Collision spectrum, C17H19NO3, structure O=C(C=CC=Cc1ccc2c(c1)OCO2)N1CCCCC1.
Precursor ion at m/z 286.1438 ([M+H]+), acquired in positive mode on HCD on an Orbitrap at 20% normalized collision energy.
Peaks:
strong (>30%): 201.055 286.145
medium (5-30%): 112.076 135.044
weak (<5%): 84.081 86.096 173.060
